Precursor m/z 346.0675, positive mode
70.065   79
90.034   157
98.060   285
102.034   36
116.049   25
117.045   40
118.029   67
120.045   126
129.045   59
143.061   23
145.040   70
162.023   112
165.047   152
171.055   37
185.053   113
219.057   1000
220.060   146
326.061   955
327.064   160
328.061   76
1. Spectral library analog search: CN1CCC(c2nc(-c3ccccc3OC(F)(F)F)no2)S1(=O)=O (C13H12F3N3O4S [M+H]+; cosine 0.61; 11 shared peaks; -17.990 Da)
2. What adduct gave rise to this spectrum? [M+H]+
3. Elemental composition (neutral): C13H13F2N3O4S
4. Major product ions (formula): 326.061 C13H13FN3O4S+, 219.057 C11H8FN2O2+, 185.053 C8H7F2N2O+, 171.055 C10H7N2O+, 145.040 C8H5N2O+, 129.045 C8H5N2+, 117.045 C7H5N2+, 70.065 C4H8N+
5. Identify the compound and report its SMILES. O(c1ccccc1-c1noc(C2CCN(C)S2(=O)=O)n1)C(F)F
6. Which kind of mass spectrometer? Bruker timsTOF Pro 2
7. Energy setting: 20/40/60 eV combined
8. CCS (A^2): 167.1
